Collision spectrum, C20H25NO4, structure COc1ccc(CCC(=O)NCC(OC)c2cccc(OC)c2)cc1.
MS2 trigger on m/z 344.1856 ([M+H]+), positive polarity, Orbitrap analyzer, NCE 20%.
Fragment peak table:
LARGE (>30%) at m/z 150.091.
MEDIUM (5-30%) at m/z 121.065,312.159.
